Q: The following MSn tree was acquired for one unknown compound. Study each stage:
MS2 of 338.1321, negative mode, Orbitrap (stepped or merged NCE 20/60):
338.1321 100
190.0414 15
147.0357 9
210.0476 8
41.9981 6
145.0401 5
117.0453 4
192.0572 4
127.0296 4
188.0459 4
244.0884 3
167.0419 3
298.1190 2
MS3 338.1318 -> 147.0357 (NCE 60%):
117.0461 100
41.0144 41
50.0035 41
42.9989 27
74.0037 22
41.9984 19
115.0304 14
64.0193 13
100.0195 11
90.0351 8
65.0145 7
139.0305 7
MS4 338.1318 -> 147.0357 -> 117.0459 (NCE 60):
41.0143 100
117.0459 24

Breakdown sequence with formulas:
C16H18F2N3O3- -(C8H14FNO3)-> C8H4FN2-
1. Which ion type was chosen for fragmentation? [M-H]-
2. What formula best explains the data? C16H19F2N3O3
3. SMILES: c1(C(F)F)nc2c(C(=O)NC3(CCO)CCOCC3)cccc2[nH]1
